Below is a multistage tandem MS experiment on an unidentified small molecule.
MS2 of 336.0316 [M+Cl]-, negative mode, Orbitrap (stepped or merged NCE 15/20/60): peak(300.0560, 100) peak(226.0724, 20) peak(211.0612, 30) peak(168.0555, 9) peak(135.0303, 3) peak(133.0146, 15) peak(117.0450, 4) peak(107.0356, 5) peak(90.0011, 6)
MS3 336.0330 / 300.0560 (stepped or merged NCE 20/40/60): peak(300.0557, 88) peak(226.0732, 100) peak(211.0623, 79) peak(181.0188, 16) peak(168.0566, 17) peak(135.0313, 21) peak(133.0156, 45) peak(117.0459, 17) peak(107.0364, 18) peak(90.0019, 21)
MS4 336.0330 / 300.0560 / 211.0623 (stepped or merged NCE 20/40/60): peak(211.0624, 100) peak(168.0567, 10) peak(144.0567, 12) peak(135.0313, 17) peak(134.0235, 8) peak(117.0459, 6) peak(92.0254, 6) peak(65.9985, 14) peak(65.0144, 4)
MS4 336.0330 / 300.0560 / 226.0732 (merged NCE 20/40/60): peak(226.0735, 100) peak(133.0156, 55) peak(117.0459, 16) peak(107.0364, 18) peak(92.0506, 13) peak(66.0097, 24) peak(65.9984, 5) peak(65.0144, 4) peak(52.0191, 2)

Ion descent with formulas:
C13H11ClN5O2S-, minus ClH gives C13H10N5O2S-, minus C2H3NOS gives C11H7N4O-
Deduce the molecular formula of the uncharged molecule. C13H11N5O2S. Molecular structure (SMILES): NC(=O)CSc1nc2[nH]ncc2c(=O)n1-c1ccccc1.
